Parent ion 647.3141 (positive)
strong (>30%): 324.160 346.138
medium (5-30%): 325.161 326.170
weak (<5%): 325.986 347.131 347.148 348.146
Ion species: [2M+H]+. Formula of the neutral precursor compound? C20H21NO3. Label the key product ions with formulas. 324.160 C20H22NO3+. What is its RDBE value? 11. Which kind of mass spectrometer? Bruker timsTOF Pro 2. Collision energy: 20 eV. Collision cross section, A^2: 243.6.
